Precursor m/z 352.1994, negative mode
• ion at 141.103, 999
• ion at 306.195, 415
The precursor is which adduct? [M+HCOO]-
Possible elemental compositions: C15H25N5O2 (+1.2 ppm), C13H30N3O3P (-4.2 ppm), C12H29N5O2S (-9.8 ppm); 10 CHNOPSFCl formulas within 10 ppm
What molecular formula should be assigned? C15H25N5O2
Top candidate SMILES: CC1CCC(C(N)=O)CN1C(=O)Nc1cnn(C(C)(C)C)c1
Instrument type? Bruker timsTOF Pro 2
Collision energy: 20/40/60 eV combined
CCS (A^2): 190.9
